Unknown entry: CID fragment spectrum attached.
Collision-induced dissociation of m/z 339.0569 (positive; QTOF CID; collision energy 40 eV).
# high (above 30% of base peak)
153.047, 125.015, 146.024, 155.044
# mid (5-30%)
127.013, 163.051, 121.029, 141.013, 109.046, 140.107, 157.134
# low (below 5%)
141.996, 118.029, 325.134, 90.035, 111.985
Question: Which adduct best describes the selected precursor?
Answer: [M+H]+
Question: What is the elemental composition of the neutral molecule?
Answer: C15H15ClN2O3S
Question: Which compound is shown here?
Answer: 2-{[2-(4-chlorophenyl)-2-methylpropanamido]methyl}-1,3-thiazole-4-carboxylic acid
Question: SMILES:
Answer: CC(C)(C(=O)NCc1nc(C(=O)O)cs1)c1ccc(Cl)cc1
